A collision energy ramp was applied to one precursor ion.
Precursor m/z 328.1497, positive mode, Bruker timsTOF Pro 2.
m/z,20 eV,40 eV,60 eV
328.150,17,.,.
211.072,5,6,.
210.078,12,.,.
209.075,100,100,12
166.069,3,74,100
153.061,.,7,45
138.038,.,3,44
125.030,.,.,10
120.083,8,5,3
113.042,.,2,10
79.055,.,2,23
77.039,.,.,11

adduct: [M+H]+
formula: C15H22FN3O2S
smiles: O=C(NCCc1nc2c(s1)CCCC2)N1CCC(F)(CO)C1
